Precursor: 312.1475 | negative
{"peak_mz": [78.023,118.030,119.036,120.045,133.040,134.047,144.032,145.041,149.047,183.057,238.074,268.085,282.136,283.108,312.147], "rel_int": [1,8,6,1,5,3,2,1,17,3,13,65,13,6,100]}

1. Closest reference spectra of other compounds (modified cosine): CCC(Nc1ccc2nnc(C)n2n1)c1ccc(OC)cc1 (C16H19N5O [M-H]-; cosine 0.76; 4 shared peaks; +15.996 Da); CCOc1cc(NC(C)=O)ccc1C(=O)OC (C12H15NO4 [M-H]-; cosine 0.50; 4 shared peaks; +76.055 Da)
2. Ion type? [M-H]-
3. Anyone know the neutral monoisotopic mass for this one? 313.1539
4. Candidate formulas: C11H22F3N5S (-0.1 ppm), C16H19N5O2 (+2.9 ppm), C13H29ClNO3P (-8.2 ppm); 28 CHNOPSFCl formulas within 10 ppm
5. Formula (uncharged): C16H19N5O2
6. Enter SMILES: CCC(Nc1ccc2nnc(CO)n2n1)c1ccc(OC)cc1
7. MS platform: Bruker timsTOF Pro 2
8. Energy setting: 20/40/60 eV combined
9. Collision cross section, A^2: 177.2
